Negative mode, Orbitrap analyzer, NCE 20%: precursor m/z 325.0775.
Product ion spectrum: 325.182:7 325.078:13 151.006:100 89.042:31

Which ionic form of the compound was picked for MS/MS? [M-H]-
What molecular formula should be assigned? C14H19ClN2O3Si
Precursor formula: C14H18ClN2O3Si-
Propose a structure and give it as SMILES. C(C[Si](C)(C)C)OCn1ccc2c(Cl)c(C(=O)O)cnc21
